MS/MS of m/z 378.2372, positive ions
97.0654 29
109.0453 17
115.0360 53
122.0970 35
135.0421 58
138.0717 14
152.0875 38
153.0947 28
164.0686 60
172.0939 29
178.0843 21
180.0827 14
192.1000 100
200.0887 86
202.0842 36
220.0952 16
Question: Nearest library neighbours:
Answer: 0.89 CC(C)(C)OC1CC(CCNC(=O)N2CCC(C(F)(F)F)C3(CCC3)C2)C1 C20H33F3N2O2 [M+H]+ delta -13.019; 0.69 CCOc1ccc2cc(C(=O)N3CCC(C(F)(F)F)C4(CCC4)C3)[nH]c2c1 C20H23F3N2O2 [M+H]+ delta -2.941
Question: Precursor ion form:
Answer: [M+H]+
Question: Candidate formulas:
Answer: C18H30F3N3O2 (+2.4 ppm), C16H35N5OS2 (+4.3 ppm), C13H28F5N7 (-7.2 ppm); 33 CHNOPSFCl formulas within 10 ppm
Question: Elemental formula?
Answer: C18H30F3N3O2
Question: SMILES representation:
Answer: CN(C)C1(CNC(=O)N2CCC(C(F)(F)F)C3(CCC3)C2)CCOCC1
Question: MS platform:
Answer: Bruker timsTOF Pro 2
Question: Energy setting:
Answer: 60 eV
Question: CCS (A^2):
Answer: 188.8
